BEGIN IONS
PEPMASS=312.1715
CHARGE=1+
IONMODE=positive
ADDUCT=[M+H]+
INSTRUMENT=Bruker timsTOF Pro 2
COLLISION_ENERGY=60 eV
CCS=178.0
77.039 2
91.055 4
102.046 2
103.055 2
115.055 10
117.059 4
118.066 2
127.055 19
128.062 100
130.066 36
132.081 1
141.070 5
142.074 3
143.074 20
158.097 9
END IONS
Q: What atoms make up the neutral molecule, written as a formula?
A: C18H21N3O2
Q: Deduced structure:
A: CCc1noc(C)c1NC(=O)N1Cc2ccccc2C2(CC2)C1
